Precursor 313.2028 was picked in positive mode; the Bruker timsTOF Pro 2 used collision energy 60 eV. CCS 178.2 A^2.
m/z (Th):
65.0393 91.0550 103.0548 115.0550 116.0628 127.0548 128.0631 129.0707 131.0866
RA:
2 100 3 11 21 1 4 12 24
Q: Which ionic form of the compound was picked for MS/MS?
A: [M+H]+
Q: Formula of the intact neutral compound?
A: C18H24N4O
Q: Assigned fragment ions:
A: 131.0866 C10H11+; 116.0628 C9H8+; 91.0550 C7H7+
Q: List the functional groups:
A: tertiary amine, benzene ring, piperazine
Q: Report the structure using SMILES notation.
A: CC(=Cc1ccccc1)CN1CCN(C)C(c2nc(C)no2)C1
Q: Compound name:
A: 1-methyl-2-(3-methyl-1,2,4-oxadiazol-5-yl)-4-(2-methyl-3-phenylprop-2-en-1-yl)piperazine
